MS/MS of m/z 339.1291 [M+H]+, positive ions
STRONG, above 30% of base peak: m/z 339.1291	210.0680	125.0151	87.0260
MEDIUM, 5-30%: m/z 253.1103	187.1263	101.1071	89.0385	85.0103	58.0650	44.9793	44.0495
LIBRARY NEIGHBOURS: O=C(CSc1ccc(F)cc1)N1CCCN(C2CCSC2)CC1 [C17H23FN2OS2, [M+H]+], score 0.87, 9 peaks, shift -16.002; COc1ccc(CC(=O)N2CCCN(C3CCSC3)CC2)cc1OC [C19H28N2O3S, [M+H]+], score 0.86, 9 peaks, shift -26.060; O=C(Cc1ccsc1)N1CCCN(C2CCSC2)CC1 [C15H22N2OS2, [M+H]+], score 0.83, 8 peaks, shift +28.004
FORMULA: C17H23ClN2OS
SMILES: O=C(Cc1ccccc1Cl)N1CCCN(C2CCSC2)CC1
INSTRUMENT: Orbitrap ID-X, MSn scans merged into one pseudo-MS2
COLLISION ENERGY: merged NCE 20/30/40/45/60
